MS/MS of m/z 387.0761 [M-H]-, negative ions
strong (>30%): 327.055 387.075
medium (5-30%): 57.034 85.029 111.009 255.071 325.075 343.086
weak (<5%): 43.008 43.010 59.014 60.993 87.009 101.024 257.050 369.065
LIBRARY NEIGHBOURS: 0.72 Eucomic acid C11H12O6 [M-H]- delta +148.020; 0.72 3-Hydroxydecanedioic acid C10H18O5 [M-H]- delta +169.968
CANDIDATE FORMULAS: C10H19F3O12 (+1.3 ppm), C23H11F3N2O (+2.7 ppm), C18H22Cl2O5 (-2.7 ppm); 95 CHNOPSFCl formulas within 5 ppm
FORMULA: C18H22Cl2O5
DIAGNOSTIC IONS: 59.014 = acetate or sugar cross-ring ion
GROUPS: carboxylic acid, lactone, alcohol, benzene ring, aryl chloride
SMILES: O=C(O)CC1(O)CC(CCCCCCc2ccc(Cl)cc2Cl)OC1=O
INSTRUMENT: Orbitrap ID-X
COLLISION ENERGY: NCE 20
